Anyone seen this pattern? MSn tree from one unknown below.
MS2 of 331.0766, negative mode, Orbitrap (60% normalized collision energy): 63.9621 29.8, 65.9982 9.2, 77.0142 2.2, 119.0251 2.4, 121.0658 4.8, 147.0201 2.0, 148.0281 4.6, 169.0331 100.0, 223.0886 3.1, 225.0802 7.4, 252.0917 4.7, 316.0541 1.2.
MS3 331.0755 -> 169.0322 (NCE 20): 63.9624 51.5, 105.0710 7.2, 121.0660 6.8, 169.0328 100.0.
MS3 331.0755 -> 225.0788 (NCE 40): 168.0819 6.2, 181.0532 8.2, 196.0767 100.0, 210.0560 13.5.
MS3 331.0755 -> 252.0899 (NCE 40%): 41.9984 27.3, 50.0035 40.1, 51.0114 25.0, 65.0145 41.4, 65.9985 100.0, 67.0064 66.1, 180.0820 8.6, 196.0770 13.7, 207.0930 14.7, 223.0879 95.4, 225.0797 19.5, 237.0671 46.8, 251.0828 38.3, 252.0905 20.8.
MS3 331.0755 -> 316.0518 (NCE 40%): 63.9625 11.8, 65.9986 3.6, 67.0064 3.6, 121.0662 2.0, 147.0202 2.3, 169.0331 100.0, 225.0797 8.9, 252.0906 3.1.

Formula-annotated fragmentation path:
C16H15N2O4S- -(C8H6N2O2)-> C8H9O2S-
C16H15N2O4S- -(CH3)-> C15H12N2O4S-
Adduct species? [M-H]-
Which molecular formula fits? C16H16N2O4S
SMILES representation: CCc1ccc(S(=O)(=O)Nc2ccc3c(c2)oc(=O)n3C)cc1
Compound: 4-ETHYL-N-(3-METHYL-2-OXO-2,3-DIHYDRO-1,3-BENZOXAZOL-6-YL)BENZENE-1-SULFONAMIDE
